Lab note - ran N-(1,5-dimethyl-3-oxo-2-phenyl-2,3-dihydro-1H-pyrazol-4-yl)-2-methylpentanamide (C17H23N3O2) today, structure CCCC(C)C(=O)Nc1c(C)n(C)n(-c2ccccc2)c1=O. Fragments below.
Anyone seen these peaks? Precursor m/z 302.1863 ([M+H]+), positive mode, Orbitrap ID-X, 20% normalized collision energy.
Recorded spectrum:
(71.085, 13) (C5H11+)
(99.080, 5) (C6H11O+)
(204.113, 61) (C11H14N3O+)
(284.176, 100) (C17H22N3O+)
(302.186, 26) (C17H24N3O2+)
